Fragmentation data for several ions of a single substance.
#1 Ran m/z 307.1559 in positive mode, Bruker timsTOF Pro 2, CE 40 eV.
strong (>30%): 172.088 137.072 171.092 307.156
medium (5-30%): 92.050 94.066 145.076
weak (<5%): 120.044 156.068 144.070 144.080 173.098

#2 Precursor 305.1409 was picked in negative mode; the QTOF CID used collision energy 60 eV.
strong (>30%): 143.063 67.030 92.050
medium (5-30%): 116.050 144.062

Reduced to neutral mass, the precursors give 306.1486 from 307.1559 as [M+H]+, 306.1482 from 305.1409 as [M-H]-.
Formula: C18H18N4O
Fragments: from the [M-H]- precursor, 143.063 C9H7N2-; 116.050 C8H6N-; 92.050 C6H6N-; 67.030 C3H3N2-
Smiles: Cc1ccc(C(=O)NC(C)c2ccc(-n3ccnc3)cc2)cn1
